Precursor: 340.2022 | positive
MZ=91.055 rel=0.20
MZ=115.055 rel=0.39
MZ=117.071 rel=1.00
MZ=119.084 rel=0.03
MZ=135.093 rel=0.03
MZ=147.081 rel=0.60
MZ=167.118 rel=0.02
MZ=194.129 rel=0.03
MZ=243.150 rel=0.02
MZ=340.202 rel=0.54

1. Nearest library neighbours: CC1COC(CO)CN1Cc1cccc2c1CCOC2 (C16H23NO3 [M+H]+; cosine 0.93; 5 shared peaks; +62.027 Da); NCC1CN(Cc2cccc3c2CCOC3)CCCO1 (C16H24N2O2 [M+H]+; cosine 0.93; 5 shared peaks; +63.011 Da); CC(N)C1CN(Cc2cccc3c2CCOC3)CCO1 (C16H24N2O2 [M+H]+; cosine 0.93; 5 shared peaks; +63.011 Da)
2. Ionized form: [M+H]+
3. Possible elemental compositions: C20H25N3O2 (+0.7 ppm), C17H29ClF3N (+2.5 ppm), C12H30ClN7S (-6.7 ppm), C8H22F5N9 (+9.1 ppm); 29 CHNOPSFCl formulas within 10 ppm
4. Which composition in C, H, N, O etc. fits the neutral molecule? C20H25N3O2
5. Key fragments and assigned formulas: 147.081 C10H11O+, 119.084 C9H11+, 117.071 C9H9+, 115.055 C9H7+, 91.055 C7H7+
6. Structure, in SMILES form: Cc1nn(Cc2cccc3c2CCOC3)c(C)c1C1CCCC(=O)N1
7. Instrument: Bruker timsTOF Pro 2
8. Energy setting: stepped 20/40/60 eV
9. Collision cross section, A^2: 188.1
